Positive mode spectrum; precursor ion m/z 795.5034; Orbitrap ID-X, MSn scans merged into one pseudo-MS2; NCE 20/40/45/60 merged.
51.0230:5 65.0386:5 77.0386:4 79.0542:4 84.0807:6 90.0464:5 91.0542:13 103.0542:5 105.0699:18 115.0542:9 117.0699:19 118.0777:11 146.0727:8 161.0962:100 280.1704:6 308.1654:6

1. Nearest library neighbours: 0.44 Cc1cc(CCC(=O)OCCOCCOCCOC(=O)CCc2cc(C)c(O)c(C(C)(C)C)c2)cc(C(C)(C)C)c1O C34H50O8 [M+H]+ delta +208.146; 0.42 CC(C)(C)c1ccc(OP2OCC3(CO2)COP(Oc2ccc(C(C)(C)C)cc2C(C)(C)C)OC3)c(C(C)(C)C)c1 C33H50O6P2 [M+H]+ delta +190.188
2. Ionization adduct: [M+H]+
3. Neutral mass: 794.4942
4. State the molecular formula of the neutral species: C43H66N6O8
5. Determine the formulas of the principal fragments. 161.0962 C11H13O+, 117.0699 C9H9+, 105.0699 C8H9+
6. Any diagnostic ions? 91.0542 = benzyl/tropylium
7. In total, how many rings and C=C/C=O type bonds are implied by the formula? 14
8. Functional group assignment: ester, amide, alcohol, methoxy, tertiary amine, benzene ring
9. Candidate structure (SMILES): CCN(CC)CCCCC(NC(=O)C(CC(C)C)NC(=O)C(C)NC(=O)C(Cc1ccccc1)NC(=O)c1ccc(C(C)(C)C)cc1)C(=O)NC(CO)C(=O)OC
